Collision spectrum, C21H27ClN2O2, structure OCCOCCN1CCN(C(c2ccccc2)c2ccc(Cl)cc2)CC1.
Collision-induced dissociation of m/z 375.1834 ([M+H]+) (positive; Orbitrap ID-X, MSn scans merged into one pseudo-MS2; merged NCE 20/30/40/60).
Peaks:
201.046=43  166.078=62  165.070=100  164.062=20  163.054=4  139.054=7  115.054=9
